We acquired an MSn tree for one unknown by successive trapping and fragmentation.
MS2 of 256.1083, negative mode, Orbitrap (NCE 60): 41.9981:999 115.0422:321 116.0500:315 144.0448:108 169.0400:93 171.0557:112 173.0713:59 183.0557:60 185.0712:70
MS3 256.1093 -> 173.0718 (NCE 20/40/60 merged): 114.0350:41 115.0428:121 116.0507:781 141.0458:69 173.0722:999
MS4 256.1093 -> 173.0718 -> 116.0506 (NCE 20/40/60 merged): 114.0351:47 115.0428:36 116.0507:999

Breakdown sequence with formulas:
C14H14N3O2- -(C4H5NO)-> C10H9N2O- -(C2H3NO)-> C8H6N-
- Which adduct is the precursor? [M-H]-
- Give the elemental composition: C14H15N3O2
- Candidate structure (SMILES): O=C1CN(C(=O)c2ccc3cc[nH]c3c2)CCCN1
